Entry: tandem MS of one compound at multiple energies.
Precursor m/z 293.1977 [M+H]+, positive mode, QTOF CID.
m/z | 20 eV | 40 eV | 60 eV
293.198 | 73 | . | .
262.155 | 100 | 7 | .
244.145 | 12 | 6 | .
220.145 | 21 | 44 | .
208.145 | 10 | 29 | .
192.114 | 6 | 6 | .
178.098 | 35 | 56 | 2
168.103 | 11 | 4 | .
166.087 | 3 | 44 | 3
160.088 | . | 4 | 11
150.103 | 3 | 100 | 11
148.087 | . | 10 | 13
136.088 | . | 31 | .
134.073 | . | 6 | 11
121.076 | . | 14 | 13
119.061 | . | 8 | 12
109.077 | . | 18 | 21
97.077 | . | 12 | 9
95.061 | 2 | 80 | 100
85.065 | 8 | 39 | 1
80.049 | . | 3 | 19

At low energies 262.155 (C14H20N3O2+) dominates the spectrum; 95.061 (C5H7N2+) does so at high energies.
{"fragments": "262.155 C14H20N3O2+; 244.145 C14H18N3O+; 220.145 C12H18N3O+; 208.145 C11H18N3O+; 178.098 C9H12N3O+; 168.103 C9H14NO2+; 166.087 C9H12NO2+; 160.088 C9H10N3+", "formula": "C15H24N4O2", "smiles": "CN1C(=O)CCC(NC2CCCOC2)C1c1ccnn1C"}
